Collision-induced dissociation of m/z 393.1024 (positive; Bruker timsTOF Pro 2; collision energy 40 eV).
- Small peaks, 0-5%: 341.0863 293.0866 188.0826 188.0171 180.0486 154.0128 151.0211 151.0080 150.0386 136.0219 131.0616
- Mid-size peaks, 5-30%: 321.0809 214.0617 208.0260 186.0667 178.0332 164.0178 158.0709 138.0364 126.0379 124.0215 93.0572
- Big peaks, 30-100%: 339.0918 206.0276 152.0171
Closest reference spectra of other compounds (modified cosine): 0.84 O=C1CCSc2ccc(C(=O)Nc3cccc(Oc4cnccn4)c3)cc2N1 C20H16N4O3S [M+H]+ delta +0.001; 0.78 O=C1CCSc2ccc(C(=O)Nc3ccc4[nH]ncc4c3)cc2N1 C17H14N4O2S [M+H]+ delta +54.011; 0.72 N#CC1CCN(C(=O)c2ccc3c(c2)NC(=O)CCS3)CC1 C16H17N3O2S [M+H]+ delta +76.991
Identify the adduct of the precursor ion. [M+H]+
Formula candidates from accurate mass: C20H16N4O3S (+2.1 ppm), C12H17F5N4O3S (+2.5 ppm), C22H17ClN2O3 (+6.0 ppm); 185 CHNOPSFCl formulas within 10 ppm
MolecularFormula: C20H16N4O3S
What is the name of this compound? 4-oxo-N-[4-(pyrazin-2-yloxy)phenyl]-2,3,4,5-tetrahydro-1,5-benzothiazepine-7-carboxamide
Output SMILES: O=C1CCSc2ccc(C(=O)Nc3ccc(Oc4cnccn4)cc3)cc2N1
